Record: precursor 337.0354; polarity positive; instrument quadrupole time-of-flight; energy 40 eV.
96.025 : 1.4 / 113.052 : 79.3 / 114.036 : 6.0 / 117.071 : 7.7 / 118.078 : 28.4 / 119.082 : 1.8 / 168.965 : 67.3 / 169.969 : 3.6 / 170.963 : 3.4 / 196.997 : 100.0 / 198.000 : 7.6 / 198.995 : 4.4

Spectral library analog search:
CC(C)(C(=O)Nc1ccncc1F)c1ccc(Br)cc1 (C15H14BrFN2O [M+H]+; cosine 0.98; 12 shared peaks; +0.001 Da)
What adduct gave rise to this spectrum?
[M+H]+
Which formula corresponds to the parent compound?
C15H14BrFN2O
Major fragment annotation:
196.997 C9H10Br+, 113.052 C5H6FN2+
Which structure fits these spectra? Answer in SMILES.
CC(C)(C(=O)Nc1ccncc1F)c1cccc(Br)c1
